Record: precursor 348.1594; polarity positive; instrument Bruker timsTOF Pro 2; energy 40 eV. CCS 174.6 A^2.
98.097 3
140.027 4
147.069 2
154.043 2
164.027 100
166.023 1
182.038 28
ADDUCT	[M+H]+
CANDIDATE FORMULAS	C14H22F5NO3 (+0.4 ppm), C10H21F4N7S (+1.7 ppm), C17H22ClN5O (+2.4 ppm), C16H22N5O2P (+2.9 ppm), C12H24F3N3O3S (+8.9 ppm); 58 CHNOPSFCl formulas within 10 ppm
FORMULA	C17H22ClN5O
SMILES	CCNc1ccc(Cl)cc1C(=O)N1CCC(Cn2ccnn2)CC1
